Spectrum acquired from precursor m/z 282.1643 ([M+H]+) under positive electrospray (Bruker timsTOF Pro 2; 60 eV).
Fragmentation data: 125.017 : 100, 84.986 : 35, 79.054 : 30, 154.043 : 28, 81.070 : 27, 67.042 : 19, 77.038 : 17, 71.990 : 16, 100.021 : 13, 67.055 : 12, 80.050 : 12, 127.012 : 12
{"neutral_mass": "281.1562", "precursor_ion": "C14H24N3OS+", "fragments": "125.017 C5H5N2S+; 84.986 C2HN2S+; 79.054 C6H7+", "formula": "C14H23N3OS", "rdbe": "5", "groups": "alcohol; aniline nitrogen; piperidine", "name": "[1-(5-cyclopropyl-1,3,4-thiadiazol-2-yl)-3-(propan-2-yl)piperidin-3-yl]methanol", "smiles": "CC(C)C1(CO)CCCN(c2nnc(C3CC3)s2)C1"}
